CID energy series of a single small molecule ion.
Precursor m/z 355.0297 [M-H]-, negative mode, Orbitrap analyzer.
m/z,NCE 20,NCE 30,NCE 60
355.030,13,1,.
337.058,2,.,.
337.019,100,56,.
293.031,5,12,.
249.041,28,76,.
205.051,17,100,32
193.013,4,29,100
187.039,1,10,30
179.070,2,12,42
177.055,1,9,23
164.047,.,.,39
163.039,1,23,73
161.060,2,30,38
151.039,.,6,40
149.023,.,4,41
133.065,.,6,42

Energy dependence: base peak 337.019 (C14H9O10-) at low CE -> 193.013 (C9H5O5-) at high CE.
1. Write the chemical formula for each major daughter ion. 337.019 C14H9O10-, 293.031 C13H9O8-, 249.041 C12H9O6-, 193.013 C9H5O5-, 164.047 C9H8O3-, 163.039 C9H7O3-, 151.039 C8H7O3-, 149.023 C8H5O3-
2. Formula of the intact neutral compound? C14H12O11
3. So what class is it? Benzenoids > Benzene and substituted derivatives
4. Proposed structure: O=C(O)CC(C(=O)O)C1c2c(cc(O)c(O)c2O)C(=O)OC1C(=O)O
5. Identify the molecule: (2R)-2-[(3S)-3-carboxy-5,6,7-trihydroxy-1-oxo-3,4-dihydro-1H-2-benzopyran-4-yl]butanedioic acid
6. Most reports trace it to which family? Phyllanthaceae
